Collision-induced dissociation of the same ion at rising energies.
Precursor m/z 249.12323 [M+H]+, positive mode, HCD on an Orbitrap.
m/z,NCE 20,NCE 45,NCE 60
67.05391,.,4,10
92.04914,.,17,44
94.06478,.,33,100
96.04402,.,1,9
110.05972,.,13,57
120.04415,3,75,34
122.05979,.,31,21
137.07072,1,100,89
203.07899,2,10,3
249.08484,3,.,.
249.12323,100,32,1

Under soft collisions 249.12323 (C13H17N2O3+) leads; under hard collisions 94.06478 (C6H8N+) leads.
Annotate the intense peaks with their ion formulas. 137.07072 C7H9N2O+, 122.05979 C7H8NO+, 120.04415 C7H6NO+, 110.05972 C6H8NO+, 94.06478 C6H8N+, 92.04914 C6H6N+, 67.05391 C5H7+. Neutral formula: C13H16N2O3. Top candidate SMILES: O=C(O)C1CCC(NC(=O)c2ccc(C)nc2)C1.
